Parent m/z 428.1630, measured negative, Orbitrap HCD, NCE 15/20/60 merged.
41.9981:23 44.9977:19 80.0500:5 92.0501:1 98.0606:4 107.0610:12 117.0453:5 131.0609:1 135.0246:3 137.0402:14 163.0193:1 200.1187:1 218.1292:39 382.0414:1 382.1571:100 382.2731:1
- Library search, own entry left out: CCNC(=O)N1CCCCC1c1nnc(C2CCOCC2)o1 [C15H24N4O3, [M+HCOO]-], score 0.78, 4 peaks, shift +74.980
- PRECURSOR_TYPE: [M+HCOO]-
- Candidate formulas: C22H26NO3P (-0.6 ppm), C21H22FN3O3 (+0.7 ppm), C14H22FN9OS (-1.1 ppm), C18H23F2N3O4 (-2.3 ppm), C17H26F4NO2P (+2.8 ppm); 41 CHNOPSFCl formulas within 5 ppm
- Formula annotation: C21H22FN3O3
- Interpreted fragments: 382.1571 C21H21FN3O3-, 218.1292 C12H16N3O-, 117.0453 C7H5N2-, 107.0610 C6H7N2-, 41.9981 CNO-
- Neutral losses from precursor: CH2O2 (formic acid from the adduct) to 382.1571
- Any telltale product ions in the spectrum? 41.9981 = cyanate
- Anyone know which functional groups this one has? amide, aniline nitrogen, benzene ring, piperidine, aryl fluoride
- Elucidated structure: NC(=O)C1CCN(c2ccccc2NC(=O)C2Cc3cc(F)ccc3O2)CC1
